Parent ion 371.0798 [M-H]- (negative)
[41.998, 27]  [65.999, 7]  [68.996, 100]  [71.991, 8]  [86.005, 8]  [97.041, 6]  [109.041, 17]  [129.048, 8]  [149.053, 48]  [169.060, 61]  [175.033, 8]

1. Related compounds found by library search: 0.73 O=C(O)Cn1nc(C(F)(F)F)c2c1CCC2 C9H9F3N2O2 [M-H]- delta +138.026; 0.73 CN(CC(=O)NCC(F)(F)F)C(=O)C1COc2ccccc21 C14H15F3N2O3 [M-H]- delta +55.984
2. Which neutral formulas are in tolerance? C15H21ClF3O3P (+0.5 ppm), C15H15F3N4O2S (+0.8 ppm), C11H18ClF5N2O4 (-1.2 ppm), C13H22Cl2F4O3 (-3.1 ppm), C18H20ClF2O2P (+3.6 ppm); 75 CHNOPSFCl formulas within 5 ppm
3. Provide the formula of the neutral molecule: C15H15F3N4O2S
4. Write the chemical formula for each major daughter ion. 169.060 C5H8F3N2O-; 149.053 C5H7F2N2O-; 109.041 C5H5N2O-; 68.996 CF3-; 41.998 CNO-
5. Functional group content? amide; urea; benzene ring; trifluoromethyl
6. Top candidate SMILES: CC(NC(=O)Nc1csnc1-c1ccccc1)C(=O)NCC(F)(F)F
7. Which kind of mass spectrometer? Orbitrap ID-X
8. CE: NCE 60%
